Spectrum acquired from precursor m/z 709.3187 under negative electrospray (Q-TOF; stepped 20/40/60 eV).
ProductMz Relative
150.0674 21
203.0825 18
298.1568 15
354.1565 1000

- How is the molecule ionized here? [2M-H]-
- Neutral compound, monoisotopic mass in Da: 355.1644
- Which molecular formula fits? C18H21N5O3
- Major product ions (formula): 354.1565 C18H20N5O3-
- Please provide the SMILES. CN1C(=O)CCc2cc(C(=O)N3CCCCC3c3nc(=O)[nH][nH]3)ccc21
